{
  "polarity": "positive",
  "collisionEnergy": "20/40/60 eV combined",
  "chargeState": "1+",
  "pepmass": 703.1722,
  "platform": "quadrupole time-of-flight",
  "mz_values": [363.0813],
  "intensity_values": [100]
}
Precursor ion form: [2M+Na]+
Based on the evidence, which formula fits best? C15H20N2O3S2
Sum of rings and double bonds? 7
Elucidated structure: CSCC(C)(O)CNS(=O)(=O)c1cccc2cc(C)cnc12
Proposed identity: N-[2-hydroxy-2-methyl-3-(methylsulfanyl)propyl]-3-methylquinoline-8-sulfonamide
